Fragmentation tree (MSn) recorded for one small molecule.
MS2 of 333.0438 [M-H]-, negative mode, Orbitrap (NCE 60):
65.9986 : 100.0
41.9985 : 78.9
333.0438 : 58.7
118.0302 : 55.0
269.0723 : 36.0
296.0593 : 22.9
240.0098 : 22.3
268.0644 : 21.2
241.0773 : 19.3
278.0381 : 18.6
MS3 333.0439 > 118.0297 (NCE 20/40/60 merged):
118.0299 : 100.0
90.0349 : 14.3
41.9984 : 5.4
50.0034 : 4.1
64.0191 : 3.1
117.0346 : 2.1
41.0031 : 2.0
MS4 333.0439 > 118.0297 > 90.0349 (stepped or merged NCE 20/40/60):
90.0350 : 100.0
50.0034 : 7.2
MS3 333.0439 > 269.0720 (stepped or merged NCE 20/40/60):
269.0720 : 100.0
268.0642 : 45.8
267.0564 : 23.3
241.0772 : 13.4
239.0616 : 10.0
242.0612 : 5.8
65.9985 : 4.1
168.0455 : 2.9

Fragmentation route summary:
C19H10ClN2O2- -(CHClO)-> C18H9N2O-
Q: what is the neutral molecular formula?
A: C19H11ClN2O2
Q: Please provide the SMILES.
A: N#Cc1c(-c2ccccc2Cl)c2c([nH]c1=O)-c1ccccc1OC2
